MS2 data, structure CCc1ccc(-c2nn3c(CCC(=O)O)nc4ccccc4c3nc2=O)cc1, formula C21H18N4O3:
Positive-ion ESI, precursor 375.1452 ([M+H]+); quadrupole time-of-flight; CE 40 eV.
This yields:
105.0706|375 = C8H9+
132.0815|563
145.0403|139
155.0609|483
173.0717|127
198.0670|878
201.0668|159
226.0620|1000
265.1454|161
301.1459|234 = C19H17N4+
329.1411|338 = C20H17N4O+
375.1470|192 = C21H19N4O3+
Collision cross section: 190.4
